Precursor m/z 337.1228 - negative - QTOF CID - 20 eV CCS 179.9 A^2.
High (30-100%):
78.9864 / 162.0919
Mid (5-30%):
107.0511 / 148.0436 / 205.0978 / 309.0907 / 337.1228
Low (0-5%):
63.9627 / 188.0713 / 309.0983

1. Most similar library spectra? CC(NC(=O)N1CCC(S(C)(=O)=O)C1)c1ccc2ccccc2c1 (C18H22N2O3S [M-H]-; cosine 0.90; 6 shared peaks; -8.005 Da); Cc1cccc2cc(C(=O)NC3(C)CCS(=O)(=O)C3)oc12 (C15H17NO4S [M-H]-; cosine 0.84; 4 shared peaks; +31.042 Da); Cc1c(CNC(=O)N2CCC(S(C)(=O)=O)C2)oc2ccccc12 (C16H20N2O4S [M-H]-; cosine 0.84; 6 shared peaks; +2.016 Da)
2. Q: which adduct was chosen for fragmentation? [M-H]-
3. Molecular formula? C16H22N2O4S
4. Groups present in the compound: sulfone, urea, benzene ring, pyrrolidine
5. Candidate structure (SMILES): Cc1cccc2c1OCCC2NC(=O)N1CCC(S(C)(=O)=O)C1
